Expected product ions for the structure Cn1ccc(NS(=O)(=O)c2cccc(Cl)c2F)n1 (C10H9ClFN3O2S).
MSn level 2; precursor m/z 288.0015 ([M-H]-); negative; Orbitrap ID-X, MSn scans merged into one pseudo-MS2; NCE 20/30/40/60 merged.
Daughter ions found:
mz,intensity,formula
63.9620,11,O2S-
96.0565,13,C4H6N3-
153.0332,25,
189.0096,75,
252.9718,72,C9H4ClN3O2S-
267.9940,12,C10H7ClN3O2S-
288.0027,100,C10H8ClFN3O2S-
